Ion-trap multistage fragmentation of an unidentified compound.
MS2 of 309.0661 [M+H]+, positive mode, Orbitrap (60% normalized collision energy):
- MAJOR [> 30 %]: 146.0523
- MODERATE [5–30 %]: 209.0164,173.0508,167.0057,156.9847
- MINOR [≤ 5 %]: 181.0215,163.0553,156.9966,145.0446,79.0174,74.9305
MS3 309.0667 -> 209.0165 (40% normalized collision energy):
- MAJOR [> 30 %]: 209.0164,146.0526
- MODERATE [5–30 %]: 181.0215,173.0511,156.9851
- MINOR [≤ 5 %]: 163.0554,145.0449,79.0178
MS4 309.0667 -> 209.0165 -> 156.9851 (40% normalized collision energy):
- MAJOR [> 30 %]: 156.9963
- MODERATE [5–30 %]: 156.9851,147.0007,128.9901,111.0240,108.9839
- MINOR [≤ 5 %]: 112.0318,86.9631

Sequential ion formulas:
C12H11ClFN6O+ -(CH4N6)-> C11H7ClFO+
Question: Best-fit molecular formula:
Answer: C12H10ClFN6O
Question: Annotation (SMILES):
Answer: Nc1nnnn1NCc1ccc(-c2ccc(F)c(Cl)c2)o1
Question: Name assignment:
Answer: N~1~-{[5-(3-chloro-4-fluorophenyl)furan-2-yl]methyl}-1H-tetrazole-1,5-diamine
